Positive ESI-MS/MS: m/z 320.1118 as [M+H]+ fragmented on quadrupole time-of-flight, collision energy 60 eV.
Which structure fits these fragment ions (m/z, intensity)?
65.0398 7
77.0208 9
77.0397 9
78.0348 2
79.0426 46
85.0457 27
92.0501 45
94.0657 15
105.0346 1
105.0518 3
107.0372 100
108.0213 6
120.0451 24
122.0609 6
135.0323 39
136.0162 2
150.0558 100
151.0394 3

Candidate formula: C14H16F3NO4
Structure, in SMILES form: COc1cc(NC(=O)CC(C)(C)C(F)(F)F)ccc1C(=O)O
